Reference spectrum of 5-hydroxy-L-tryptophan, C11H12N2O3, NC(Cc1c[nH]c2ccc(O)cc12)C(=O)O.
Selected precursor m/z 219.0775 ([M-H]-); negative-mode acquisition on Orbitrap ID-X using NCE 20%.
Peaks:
+++ over 30%	74.0243 [C2H4NO2-], 132.0451 [C8H6NO-], 144.0452 [C9H6NO-], 219.0770 [C11H11N2O3-]
++ 5 to 30%	72.0086 [C2H2NO2-], 158.0607 [C10H8NO-], 175.0873 [C10H11N2O-]
